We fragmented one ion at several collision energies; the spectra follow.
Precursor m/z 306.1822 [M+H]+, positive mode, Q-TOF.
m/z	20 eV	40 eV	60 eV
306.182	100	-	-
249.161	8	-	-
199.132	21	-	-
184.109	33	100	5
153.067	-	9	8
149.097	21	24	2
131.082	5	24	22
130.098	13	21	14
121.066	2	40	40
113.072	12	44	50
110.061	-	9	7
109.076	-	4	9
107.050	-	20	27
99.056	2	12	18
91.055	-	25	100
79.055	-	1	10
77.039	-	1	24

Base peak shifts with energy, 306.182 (C16H24N3O3+) first, then 91.055 (C7H7+) at the top of the ramp.
Best-fit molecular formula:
C16H23N3O3
Structure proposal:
CCC(Oc1ccccc1C)C(=O)N1CC(NC(=O)NC)C1
Can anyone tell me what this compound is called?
3-methyl-1-{1-[2-(2-methylphenoxy)butanoyl]azetidin-3-yl}urea
